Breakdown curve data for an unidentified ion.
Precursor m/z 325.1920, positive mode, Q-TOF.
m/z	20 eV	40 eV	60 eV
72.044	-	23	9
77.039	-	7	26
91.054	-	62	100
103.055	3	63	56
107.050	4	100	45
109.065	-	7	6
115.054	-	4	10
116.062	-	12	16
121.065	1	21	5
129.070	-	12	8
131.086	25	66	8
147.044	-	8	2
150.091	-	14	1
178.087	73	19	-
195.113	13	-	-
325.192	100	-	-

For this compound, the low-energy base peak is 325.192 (C20H25N2O2+) and the high-energy base peak is 91.054 (C7H7+).
Adduct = [M+H]+
Formula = C20H24N2O2
Smiles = CNC(=O)COc1ccccc1CNCC1(c2ccccc2)CC1
Name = N-methyl-2-[2-({[(1-phenylcyclopropyl)methyl]amino}methyl)phenoxy]acetamide
